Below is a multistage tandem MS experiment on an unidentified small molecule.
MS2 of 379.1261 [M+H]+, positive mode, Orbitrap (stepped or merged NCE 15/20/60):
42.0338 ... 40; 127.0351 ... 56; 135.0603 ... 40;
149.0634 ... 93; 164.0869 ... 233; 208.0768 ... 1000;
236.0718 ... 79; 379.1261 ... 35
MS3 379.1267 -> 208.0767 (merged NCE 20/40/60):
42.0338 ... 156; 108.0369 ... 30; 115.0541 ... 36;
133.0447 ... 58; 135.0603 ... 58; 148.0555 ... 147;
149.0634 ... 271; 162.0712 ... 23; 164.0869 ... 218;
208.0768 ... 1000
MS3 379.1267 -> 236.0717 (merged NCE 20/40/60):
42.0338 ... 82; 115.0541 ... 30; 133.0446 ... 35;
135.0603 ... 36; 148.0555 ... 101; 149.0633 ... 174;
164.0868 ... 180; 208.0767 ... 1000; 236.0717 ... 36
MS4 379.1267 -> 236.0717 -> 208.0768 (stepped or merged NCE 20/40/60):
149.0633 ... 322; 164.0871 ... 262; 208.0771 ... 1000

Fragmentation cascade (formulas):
C19H18F3N2O3+ -(C8H7F2NO)-> C11H11FNO2+
C19H18F3N2O3+ -(C7H7F2N)-> C12H11FNO3+ -(CO)-> C11H11FNO2+
- Molecular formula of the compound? C19H17F3N2O3
- In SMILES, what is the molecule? COC(=O)N1CCc2ccc(F)cc2C1C(=O)NCc1c(F)cccc1F
